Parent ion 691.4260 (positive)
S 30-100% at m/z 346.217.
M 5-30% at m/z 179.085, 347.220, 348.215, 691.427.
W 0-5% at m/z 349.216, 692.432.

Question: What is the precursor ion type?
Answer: [2M+H]+
Question: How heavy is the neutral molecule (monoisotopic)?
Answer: 345.2086
Question: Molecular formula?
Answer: C16H31N3O3S
Question: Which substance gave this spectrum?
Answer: 3-[(2-ethylcyclohexyl)methyl]-1-(1-methanesulfonylpiperidin-3-yl)urea
Question: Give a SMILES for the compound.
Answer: C1CCC(CC)C(CNC(=O)NC2CCCN(S(C)(=O)=O)C2)C1
Question: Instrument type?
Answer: Bruker timsTOF Pro 2
Question: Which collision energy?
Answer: 20 eV
Question: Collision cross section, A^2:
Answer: 263.5
